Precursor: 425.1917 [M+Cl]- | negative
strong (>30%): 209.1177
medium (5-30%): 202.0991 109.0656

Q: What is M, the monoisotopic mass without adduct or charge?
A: 390.2218
Q: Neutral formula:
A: C20H32F2O5
Q: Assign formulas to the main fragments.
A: 209.1177 C12H17O3-; 202.0991 C13H14O2-; 109.0656 C7H9O-
Q: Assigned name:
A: Lubiprostone
Q: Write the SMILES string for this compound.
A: CCCCC(F)(F)C1(O)CCC2C(CC(=O)C2CCCCCCC(=O)O)O1
Q: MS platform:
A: Orbitrap ID-X
Q: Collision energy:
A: 60% (normalized)
